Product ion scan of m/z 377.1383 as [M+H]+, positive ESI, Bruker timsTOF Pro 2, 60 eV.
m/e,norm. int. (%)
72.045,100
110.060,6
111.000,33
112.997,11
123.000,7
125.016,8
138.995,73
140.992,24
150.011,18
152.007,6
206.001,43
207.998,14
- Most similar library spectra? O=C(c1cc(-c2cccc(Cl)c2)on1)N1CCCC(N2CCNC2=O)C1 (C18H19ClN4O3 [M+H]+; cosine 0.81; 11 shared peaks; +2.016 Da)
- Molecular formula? C18H21ClN4O3
- Structure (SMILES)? CN(C)C(=O)NC1CCN(C(=O)c2cc(-c3cccc(Cl)c3)on2)CC1
